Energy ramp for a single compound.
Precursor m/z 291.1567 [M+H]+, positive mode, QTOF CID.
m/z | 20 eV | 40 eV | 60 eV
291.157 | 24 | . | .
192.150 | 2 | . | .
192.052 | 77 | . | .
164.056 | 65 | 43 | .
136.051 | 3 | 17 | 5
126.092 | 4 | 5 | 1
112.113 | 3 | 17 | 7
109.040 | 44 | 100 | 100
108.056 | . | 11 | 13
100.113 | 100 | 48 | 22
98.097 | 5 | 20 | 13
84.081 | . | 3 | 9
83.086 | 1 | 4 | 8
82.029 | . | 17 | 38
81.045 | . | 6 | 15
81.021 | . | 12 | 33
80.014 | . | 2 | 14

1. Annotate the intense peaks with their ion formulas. 192.052 C7H6N5O2+; 164.056 C6H6N5O+; 112.113 C7H14N+; 100.113 C6H14N+; 98.097 C6H12N+; 82.029 C4H4NO+
2. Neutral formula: C13H18N6O2
3. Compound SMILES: CC1CCCN(C(=O)Cn2nnc3c(cnn3C)c2=O)C1
